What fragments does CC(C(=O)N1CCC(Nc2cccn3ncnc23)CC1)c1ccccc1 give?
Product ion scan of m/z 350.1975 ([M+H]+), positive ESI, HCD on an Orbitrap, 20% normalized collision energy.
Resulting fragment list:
(84.080, 34)
(105.069, 5)
(135.066, 4)
(174.091, 5)
(216.138, 18)
(218.140, 19)
(350.197, 100)
